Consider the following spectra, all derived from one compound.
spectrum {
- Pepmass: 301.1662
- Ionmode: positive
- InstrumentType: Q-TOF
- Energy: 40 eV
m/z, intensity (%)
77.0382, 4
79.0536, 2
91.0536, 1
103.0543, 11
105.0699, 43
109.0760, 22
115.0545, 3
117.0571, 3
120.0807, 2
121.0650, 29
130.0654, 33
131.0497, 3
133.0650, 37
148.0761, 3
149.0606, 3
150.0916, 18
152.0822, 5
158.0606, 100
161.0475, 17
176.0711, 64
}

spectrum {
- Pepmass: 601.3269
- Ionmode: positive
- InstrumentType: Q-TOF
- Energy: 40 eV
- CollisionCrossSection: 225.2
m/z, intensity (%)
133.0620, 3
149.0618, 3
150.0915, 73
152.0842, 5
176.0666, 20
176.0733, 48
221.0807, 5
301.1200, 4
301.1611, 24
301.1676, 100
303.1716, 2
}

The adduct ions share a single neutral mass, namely 300.1589 from 301.1662 as [M+H]+, 300.1598 from 601.3269 as [2M+H]+.
Determine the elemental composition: C16H20N4O2
Interpreted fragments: from the [2M+H]+ precursor, 301.1676 C16H21N4O2+, 150.0915 C9H12NO+
Molecular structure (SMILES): Cn1cc(CCNC(=O)N2CCc3ccc(O)cc3C2)cn1
